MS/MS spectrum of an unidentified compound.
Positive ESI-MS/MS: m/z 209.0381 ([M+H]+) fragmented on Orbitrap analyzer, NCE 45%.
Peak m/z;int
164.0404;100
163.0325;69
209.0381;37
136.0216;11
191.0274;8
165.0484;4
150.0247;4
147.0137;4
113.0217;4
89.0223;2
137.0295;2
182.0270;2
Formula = C9H8N2O2S
Smiles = Nc1nc2ccc(CC(=O)O)cc2s1
